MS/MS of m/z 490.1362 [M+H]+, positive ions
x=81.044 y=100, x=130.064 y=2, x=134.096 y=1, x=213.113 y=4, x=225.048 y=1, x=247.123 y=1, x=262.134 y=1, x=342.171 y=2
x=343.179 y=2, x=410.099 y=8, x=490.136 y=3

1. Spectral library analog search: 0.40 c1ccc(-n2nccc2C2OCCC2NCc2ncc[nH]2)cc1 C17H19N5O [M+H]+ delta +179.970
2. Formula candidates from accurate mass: C25H23N5O2S2 (-0.8 ppm), C24H19N5O7 (+1.0 ppm), C25H18ClF2N7 (+1.8 ppm); 187 CHNOPSFCl formulas within 5 ppm
3. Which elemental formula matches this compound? C25H23N5O2S2
4. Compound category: Benzodiazepines / 1,4-benzodiazepines
5. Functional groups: aniline nitrogen; nitrile; sulfonamide; benzene ring; thiophene; imidazole
6. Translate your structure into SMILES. N1(S(=O)(=O)c2cccs2)Cc2cc(C#N)ccc2N(Cc2cnc[nH]2)CC1Cc1ccccc1
7. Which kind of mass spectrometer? Orbitrap ID-X
8. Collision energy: 20% (normalized)
